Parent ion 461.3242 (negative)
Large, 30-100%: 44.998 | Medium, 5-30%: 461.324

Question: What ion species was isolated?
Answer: [M+HCOO]-
Question: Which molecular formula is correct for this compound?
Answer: C23H40N6O
Question: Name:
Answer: N-[2-(AZEPAN-1-YL)ETHYL]-3-{1-[6-(PROPYLAMINO)PYRIMIDIN-4-YL]PIPERIDIN-3-YL}PROPANAMIDE
Question: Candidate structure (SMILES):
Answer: CCCNc1cc(N2CCCC(CCC(=O)NCCN3CCCCCC3)C2)ncn1
Question: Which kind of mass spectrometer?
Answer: Orbitrap ID-X
Question: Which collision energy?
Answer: NCE 15
